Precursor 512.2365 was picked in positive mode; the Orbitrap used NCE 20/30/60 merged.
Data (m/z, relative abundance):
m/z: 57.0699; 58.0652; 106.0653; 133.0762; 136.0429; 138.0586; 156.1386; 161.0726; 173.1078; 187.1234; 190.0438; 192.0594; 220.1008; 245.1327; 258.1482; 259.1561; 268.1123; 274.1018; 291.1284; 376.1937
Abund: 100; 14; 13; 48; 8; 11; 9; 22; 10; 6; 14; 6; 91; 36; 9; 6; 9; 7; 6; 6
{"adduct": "[M+H]+", "candidate_formulas": "C17H36F3N5O7S (+0.9 ppm), C23H37N5O4S2 (+1.0 ppm), C20H41ClF3N3O2S2 (+2.2 ppm), C19H36F2N7O3PS (-2.7 ppm); 132 CHNOPSFCl formulas within 5 ppm", "formula": "C23H37N5O4S2", "fragments": "274.1018 C14H16N3OS+, 138.0586 C4H12NO2S+, 136.0429 C4H10NO2S+, 58.0652 C3H8N+, 57.0699 C4H9+", "diagnostic_ions": "57.0699 = butyl cation", "groups": "amide; secondary amine; sulfonamide; thioether; benzene ring", "name": "Litronesib", "smiles": "CCNCCS(=O)(=O)NCC1(c2ccccc2)SC(NC(=O)C(C)(C)C)=NN1C(=O)C(C)(C)C"}
